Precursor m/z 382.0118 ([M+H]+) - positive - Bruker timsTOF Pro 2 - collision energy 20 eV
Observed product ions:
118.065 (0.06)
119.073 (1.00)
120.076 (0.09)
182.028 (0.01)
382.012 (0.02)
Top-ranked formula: C16H16BrNO3S
Compound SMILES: c1ccc2c(c1)N(S(=O)(=O)c1cc(Br)ccc1OCC)CC2
Which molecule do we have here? 1-(5-bromo-2-ethoxybenzenesulfonyl)-2,3-dihydro-1H-indole
